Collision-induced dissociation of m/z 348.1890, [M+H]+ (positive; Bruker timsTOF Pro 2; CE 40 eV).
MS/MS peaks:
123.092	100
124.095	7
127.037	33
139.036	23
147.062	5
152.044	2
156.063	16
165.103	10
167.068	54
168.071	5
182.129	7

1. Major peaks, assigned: 182.129 C9H16N3O+; 167.068 C10H9F2+; 165.103 C9H13N2O+; 156.063 C8H8F2N+; 139.036 C8H5F2+; 127.037 C7H5F2+
2. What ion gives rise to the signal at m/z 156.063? C8H8F2N+
3. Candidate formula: C19H23F2N3O
4. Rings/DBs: 9
5. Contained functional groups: amide; benzene ring; pyrazole; aryl fluoride
6. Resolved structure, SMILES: Cc1nn(C)c(C)c1CCC(=O)NC1(c2ccc(F)cc2F)CCC1
